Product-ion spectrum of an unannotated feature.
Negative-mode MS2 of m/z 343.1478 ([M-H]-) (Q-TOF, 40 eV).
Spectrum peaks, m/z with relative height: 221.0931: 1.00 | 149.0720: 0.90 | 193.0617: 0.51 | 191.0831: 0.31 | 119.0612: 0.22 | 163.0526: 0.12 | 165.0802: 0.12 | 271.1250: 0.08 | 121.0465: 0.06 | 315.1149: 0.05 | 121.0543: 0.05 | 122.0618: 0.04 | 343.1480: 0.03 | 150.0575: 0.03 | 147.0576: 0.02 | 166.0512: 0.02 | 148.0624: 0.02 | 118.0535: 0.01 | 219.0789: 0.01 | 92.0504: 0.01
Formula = C19H21FN2O3
Smiles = Cc1c(C(=O)OCC)[nH]c(C)c1C(=O)N1CC(c2cccc(F)c2)C1
